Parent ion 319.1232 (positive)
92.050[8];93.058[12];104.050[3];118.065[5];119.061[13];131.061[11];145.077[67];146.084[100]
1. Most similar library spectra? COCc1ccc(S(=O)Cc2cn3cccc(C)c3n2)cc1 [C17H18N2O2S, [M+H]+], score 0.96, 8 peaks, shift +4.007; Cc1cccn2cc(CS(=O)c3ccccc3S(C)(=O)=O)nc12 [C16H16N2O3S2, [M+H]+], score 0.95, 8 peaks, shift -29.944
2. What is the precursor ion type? [M+H]+
3. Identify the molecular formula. C15H18N4O2S
4. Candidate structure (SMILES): CCCc1nc(CS(=O)Cc2cn3cccc(C)c3n2)no1
5. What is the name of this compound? 3-[({8-methylimidazo[1,2-a]pyridin-2-yl}methanesulfinyl)methyl]-5-propyl-1,2,4-oxadiazole
6. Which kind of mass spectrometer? Bruker timsTOF Pro 2
7. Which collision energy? 60 eV
8. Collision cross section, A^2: 175.4
